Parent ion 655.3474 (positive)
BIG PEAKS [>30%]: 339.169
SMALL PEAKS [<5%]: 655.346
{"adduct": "[2M+Na]+", "formula": "C18H24N2O3", "precursor_ion": "C36H48N4NaO6+", "instrument": "Bruker timsTOF Pro 2", "collision_energy": "20/40/60 eV combined", "ccs": "240.9"}
